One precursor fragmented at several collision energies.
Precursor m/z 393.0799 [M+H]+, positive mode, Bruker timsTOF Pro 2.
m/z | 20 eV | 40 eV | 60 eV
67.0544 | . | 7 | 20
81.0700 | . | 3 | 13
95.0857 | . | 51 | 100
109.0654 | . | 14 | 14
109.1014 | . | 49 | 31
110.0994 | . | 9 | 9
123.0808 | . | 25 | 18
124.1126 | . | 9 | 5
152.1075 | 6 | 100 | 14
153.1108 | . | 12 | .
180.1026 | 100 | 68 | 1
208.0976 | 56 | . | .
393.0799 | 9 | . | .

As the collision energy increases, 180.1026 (C10H14NO2+) gives way to 95.0857 (C7H11+) as the dominant ion.
1. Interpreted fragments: 208.0976 C11H14NO3+, 180.1026 C10H14NO2+, 152.1075 C9H14NO+, 123.0808 C8H11O+, 109.1014 C8H13+, 109.0654 C7H9O+, 95.0857 C7H11+, 81.0700 C6H9+
2. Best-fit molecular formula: C18H21BrN2O3
3. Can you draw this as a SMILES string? Cc1ccc(NC(=O)CN2C(=O)CC3(CCCCC3)C2=O)cc1Br
